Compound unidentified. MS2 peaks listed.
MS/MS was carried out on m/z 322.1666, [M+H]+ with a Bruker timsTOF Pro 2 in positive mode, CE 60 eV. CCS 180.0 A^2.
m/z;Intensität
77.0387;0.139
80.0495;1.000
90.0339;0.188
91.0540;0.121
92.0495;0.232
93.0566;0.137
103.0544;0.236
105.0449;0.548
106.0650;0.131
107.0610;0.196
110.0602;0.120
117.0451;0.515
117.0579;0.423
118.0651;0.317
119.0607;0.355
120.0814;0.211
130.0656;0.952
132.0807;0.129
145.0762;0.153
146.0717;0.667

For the [M+H]+ case the neutral comes to 322.1666 - 1.0073 = 321.1593 Da.
Of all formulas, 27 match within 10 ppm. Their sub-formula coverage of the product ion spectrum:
C18H19N5O +1.1 ppm, 100%
C15H20FN5O2 -2.4 ppm, 100%
C16H24N3O2P -4.0 ppm, 100%
C17H24ClN3O -4.6 ppm, 100%
Tie-break: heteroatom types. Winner C18H19N5O (+1.1 ppm, RDBE 12); runner-up C15H20FN5O2 needs more element kinds.
Given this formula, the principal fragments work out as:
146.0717 C8H8N3+, loss of C10H12N2O
130.0656 C9H8N+, loss of C9H12N4O
119.0607 C7H7N2+, loss of C11H13N3O
117.0579 C8H7N+, loss of C10H13N4O
117.0451 C7H5N2+, loss of C11H15N3O
105.0449 C6H5N2+, loss of C12H15N3O
80.0495 C5H6N+, loss of C13H14N4O
Annotated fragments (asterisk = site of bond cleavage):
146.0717 *CNc1nccc(C)c1C#N
119.0607 *c1nccc(C)c1C#N
117.0451 *c1nccc(C)c1C#N
105.0449 *Nc1nccc(C)c1*
Match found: C18H19N5O / Cc1ccnc(NCC2CC(=O)N(C)C2c2ccncc2)c1C#N
